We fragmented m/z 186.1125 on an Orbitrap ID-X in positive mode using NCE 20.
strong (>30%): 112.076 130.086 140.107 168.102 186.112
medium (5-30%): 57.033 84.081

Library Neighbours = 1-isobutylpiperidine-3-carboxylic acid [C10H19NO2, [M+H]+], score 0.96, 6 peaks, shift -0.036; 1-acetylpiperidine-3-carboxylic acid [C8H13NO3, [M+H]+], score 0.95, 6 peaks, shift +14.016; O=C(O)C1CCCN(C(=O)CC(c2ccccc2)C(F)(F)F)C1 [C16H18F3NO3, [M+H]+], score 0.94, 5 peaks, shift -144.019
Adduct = [M+H]+
Formula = C9H15NO3
Neutral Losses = H2O (water) to 168.102; CH2O2 (formic acid (or H2O + CO)) to 140.107
Groups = carboxylic acid, amide, piperidine
Name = 1-propionylpiperidine-3-carboxylic acid
Smiles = CCC(=O)N1CCCC(C(=O)O)C1
